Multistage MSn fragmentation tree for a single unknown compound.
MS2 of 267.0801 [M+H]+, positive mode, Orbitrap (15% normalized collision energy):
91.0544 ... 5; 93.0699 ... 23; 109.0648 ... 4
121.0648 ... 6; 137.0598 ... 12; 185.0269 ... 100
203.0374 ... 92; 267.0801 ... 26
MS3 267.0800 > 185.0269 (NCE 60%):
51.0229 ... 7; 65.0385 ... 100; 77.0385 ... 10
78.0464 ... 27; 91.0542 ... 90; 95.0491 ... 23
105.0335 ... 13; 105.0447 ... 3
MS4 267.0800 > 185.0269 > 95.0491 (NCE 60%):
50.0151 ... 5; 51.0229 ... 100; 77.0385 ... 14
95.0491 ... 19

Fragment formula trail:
C12H15N2O3S+ -(C4H6N2)-> C8H9O3S+
What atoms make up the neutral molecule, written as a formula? C12H14N2O3S
Which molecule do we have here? 1-[(2-methoxy-5-methylphenyl)sulfonyl]-3-methyl-1H-pyrazole
SMILES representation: COc1ccc(C)cc1S(=O)(=O)n1ccc(C)n1
